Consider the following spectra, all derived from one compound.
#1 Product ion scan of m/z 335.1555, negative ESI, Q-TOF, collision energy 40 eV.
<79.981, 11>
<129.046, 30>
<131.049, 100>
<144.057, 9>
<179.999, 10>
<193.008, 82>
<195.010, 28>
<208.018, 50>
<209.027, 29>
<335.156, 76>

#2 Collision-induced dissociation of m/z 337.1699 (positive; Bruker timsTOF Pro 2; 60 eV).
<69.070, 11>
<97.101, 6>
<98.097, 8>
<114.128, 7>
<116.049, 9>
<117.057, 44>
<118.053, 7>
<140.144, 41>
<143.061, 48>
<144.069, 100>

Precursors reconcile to 336.1628 from 335.1555 as [M-H]-, 336.1626 from 337.1699 as [M+H]+.
FORMULA	C16H24N4O2S
FRAGMENTS	from the [M+H]+ precursor, 144.069 C9H8N2+, 143.061 C9H7N2+, 140.144 C9H18N+, 116.049 C8H6N+, 69.070 C5H9+
SMILES	C1C(C)CC(C)CN1CCNc1ccc(S(N)(=O)=O)cc1C#N
